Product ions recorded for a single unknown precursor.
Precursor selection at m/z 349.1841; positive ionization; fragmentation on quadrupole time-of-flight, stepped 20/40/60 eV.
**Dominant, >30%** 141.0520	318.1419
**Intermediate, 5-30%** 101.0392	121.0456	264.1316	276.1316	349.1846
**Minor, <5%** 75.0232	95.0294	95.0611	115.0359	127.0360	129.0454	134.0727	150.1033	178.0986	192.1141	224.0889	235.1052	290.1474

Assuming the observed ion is [M+H]+, M is 349.1841 - 1.0073 = 348.1768 Da.
Considering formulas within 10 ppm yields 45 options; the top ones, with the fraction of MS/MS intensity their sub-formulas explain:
C13H20N10O2 -0.7 ppm, 90%
C18H22F2N4O +1.9 ppm, 100%
C11H19F3N10 +6.3 ppm, 99%
Equally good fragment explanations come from C18H22F2N4O and C11H19F3N10. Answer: C18H22F2N4O, with +1.9 ppm error and RDBE 9.
Working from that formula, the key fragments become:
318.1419 C17H18F2N3O+, loss of methylamine (CH5N)
276.1316 C15H16F2N3+, loss of C3H7NO
264.1316 C14H16F2N3+, loss of C4H7NO
224.0889 C12H12F2NO+, loss of C6H11N3
141.0520 C8H7F2+, loss of C10H16N4O
Hence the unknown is CN1C(=O)CCC(NCCc2ccc(F)cc2F)C1c1ccnn1C, corresponding to C18H22F2N4O.
